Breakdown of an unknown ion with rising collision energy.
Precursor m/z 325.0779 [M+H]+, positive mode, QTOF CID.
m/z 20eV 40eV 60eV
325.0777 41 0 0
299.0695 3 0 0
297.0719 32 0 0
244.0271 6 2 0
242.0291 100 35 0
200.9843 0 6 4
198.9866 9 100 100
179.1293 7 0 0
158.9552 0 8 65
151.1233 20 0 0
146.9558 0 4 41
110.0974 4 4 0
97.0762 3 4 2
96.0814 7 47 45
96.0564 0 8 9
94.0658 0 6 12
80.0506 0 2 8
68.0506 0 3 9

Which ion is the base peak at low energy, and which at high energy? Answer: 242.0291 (C9H13BrN3+) and 198.9866 (C7H8BrN2+), respectively.
{"fragments": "242.0291 C9H13BrN3+; 198.9866 C7H8BrN2+; 158.9552 C4H4BrN2+; 146.9558 C3H4BrN2+; 96.0814 C6H10N+; 94.0658 C6H8N+", "formula": "C12H17BrN6", "smiles": "Cn1nncc1CN1CCC(n2cc(Br)cn2)CC1"}
